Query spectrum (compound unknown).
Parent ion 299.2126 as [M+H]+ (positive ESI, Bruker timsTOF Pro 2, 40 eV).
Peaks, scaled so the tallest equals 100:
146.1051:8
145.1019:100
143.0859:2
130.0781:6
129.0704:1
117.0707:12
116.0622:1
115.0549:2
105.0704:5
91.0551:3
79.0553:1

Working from [M+H]+: M = 299.2126 - 1.0073 = 298.2053 Da.
The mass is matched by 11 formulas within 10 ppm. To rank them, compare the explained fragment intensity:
C19H26N2O +2.7 ppm, 95%
C12H23FN8 +7.9 ppm, 91%
C9H24F2N8O +4.1 ppm, 79%
Chosen: C19H26N2O. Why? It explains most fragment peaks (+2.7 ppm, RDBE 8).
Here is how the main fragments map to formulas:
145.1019 C11H13+, loss of C8H14N2O
130.0781 C10H10+, loss of C9H17N2O
117.0707 C9H9+, loss of C10H18N2O
105.0704 C8H9+, loss of C11H18N2O
91.0551 C7H7+, loss of C12H20N2O; benzyl/tropylium
Verdict: N-cyclopropyl-1-[(5,6,7,8-tetrahydronaphthalen-2-yl)methyl]pyrrolidine-2-carboxamide, formula C19H26N2O, SMILES O=C(NC1CC1)C1CCCN1Cc1ccc2c(c1)CCCC2.
